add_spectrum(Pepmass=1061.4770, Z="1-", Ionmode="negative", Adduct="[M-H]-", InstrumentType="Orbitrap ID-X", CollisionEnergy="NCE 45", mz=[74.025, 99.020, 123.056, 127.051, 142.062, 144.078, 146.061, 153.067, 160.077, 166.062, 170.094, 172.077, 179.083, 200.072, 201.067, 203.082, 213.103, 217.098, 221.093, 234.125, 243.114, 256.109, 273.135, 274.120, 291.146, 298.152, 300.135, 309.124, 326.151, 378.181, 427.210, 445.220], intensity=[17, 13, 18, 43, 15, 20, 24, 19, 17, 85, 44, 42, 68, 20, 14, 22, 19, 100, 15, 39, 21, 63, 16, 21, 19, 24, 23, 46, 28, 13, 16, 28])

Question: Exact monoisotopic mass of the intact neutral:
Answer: 1062.4811
Question: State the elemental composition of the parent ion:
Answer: C54H65N10O13-
Question: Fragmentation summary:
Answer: 326.151 C18H20N3O3-; 217.098 C12H13N2O2-; 179.083 C9H11N2O2-
Question: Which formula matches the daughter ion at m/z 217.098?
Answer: C12H13N2O2-
Question: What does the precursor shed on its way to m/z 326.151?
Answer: C36H45N7O10
Question: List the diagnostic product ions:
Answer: 74.025 = glycinate
Question: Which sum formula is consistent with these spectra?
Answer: C54H66N10O13
Question: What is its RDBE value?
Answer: 27
Question: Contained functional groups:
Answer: carboxylic acid, amide, phenol, alcohol, primary amine, benzene ring, pyrrolidine
Question: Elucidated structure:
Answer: CC(NC(=O)C(Cc1ccccc1)NC(=O)C(CCC(N)=O)NC(=O)CNC(=O)C1CCCN1C(=O)C(Cc1ccccc1)NC(=O)C(N)Cc1ccc(O)cc1)C(=O)NC(Cc1ccccc1)C(=O)NC(CO)C(=O)O
Question: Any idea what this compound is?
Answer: chemerin C-terminal peptide
